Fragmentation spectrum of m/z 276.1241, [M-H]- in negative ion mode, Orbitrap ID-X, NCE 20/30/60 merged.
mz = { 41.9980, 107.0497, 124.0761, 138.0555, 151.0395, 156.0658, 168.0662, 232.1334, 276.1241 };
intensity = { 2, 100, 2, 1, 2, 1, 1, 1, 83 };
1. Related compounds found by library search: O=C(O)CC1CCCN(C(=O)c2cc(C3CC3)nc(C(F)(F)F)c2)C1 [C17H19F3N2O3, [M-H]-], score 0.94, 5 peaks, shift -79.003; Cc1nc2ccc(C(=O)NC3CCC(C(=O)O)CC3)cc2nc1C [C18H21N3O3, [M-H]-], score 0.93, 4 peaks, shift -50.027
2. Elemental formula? C15H19NO4
3. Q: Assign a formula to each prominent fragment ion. 107.0497 C7H7O-
4. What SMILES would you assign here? CC1CCC(C(=O)O)CN1C(=O)OCc1ccccc1
